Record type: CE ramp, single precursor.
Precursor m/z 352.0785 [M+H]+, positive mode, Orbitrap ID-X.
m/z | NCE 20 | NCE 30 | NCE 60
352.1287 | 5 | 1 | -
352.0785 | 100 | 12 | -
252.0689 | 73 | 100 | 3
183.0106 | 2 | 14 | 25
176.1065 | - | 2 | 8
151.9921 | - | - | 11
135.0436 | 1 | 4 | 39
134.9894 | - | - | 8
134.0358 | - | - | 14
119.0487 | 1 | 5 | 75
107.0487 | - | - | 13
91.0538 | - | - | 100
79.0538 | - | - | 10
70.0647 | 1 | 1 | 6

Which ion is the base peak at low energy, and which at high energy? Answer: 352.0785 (C15H18N3O3S2+) and 91.0538 (C7H7+), respectively.
{"fragments": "252.0689 C12H14NO3S+; 183.0106 C8H7O3S+; 119.0487 C8H7O+; 91.0538 C7H7+", "formula": "C15H17N3O3S2", "smiles": "Cc1ccc(C(=O)Nc2nccs2)cc1S(=O)(=O)N1CCCC1"}
